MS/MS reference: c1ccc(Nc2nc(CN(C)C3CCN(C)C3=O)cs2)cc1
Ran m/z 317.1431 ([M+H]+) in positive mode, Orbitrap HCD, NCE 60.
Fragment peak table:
> 189.0480:999 = C10H9N2S+
> 162.0371:93
> 156.0679:178
> 150.0244:129 = C7H6N2S+
> 149.0166:269 = C7H5N2S+
> 145.0758:359
> 70.9947:142
> 58.0649:228 = C3H8N+
